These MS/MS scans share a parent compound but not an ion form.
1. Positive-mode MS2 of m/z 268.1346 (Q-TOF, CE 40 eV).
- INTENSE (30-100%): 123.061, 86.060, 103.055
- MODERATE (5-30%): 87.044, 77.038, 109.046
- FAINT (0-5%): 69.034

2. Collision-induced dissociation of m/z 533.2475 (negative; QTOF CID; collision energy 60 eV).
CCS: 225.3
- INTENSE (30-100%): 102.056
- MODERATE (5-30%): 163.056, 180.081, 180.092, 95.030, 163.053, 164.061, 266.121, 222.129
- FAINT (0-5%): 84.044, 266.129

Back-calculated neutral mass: 267.1273 from 268.1346 as [M+H]+; 267.1274 from 533.2475 as [2M-H]-.
- What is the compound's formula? C14H18FNO3
- What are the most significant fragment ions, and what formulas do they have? from the [2M-H]- precursor, 102.056 C4H8NO2-, 95.030 C6H4F-, 84.044 C4H6NO-
- Resolved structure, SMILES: C(C(=O)NCCCC(=O)O)C(C)c1ccc(F)cc1
